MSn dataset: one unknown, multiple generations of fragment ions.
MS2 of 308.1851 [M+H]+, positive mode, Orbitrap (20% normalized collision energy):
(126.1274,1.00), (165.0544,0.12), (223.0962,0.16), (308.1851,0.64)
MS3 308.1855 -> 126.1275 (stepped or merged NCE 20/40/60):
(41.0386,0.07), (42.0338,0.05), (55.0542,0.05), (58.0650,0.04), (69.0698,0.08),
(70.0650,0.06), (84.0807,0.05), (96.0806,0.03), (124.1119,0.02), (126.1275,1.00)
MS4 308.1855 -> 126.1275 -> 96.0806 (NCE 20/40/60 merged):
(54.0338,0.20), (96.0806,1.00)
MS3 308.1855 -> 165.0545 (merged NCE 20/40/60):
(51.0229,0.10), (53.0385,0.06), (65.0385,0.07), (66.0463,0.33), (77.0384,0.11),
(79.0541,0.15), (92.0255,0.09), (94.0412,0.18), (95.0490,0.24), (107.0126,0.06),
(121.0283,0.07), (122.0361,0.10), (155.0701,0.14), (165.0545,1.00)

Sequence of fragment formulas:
C17H26NO4+ -(C9H10O4)-> C8H16N+ -(C2H6)-> C6H10N+
C17H26NO4+ -(C8H17NO)-> C9H9O3+
Formula	C17H25NO4
Smiles	COc1cc(C(=O)OC(C)CN2CCCCC2)ccc1OC
